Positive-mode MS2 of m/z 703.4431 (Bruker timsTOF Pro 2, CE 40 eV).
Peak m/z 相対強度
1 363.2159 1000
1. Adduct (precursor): [2M+Na]+
2. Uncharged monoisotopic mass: 340.2263
3. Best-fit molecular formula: C20H28N4O
4. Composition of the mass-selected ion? C40H56N8NaO2+
